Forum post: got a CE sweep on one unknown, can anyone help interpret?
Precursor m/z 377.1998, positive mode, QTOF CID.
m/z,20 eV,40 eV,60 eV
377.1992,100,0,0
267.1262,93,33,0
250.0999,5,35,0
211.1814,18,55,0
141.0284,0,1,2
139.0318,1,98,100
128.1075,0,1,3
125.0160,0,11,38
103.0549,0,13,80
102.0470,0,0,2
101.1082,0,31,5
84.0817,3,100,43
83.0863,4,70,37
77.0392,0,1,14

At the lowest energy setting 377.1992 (C21H30ClN2O2+) is the base peak; at the highest, 139.0318 (C8H8Cl+) is.
- The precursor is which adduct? [M+H]+
- Product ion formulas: 267.1262 C14H20ClN2O+, 250.0999 C14H17ClNO+, 211.1814 C12H23N2O+, 139.0318 C8H8Cl+, 125.0160 C7H6Cl+, 103.0549 C8H7+, 101.1082 C5H13N2+, 84.0817 C5H10N+
- What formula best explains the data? C21H29ClN2O2
- Translate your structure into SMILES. O=C(NC1CCN(C(=O)CCc2ccccc2Cl)CC1)C1CCCCC1
